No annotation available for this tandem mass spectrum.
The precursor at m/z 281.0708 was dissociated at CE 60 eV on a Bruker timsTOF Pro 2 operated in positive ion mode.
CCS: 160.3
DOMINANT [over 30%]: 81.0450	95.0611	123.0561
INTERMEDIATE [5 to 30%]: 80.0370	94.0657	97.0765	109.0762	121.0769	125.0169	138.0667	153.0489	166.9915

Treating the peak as [M+H]+ leaves a neutral of 281.0708 - 1.0073 = 280.0635 Da.
Taking C11H12N4O3S from the 42 candidates at 10 ppm (+1.8 ppm error, RDBE 8).
Peak-by-peak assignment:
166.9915 C6H3N2O2S+, loss of C5H10N2O
138.0667 C6H8N3O+, loss of C5H5NO2S
125.0169 C5H5N2S+, loss of C6H8N2O3
123.0561 C6H7N2O+, loss of C5H6N2O2S
97.0765 C5H9N2+, loss of C6H4N2O3S
95.0611 C5H7N2+, loss of C6H6N2O3S
81.0450 C4H5N2+, loss of C7H8N2O3S
Identified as Cc1cc(C(=O)NCc2nc(C(=O)O)cs2)n(C)n1 (molecular formula C11H12N4O3S).
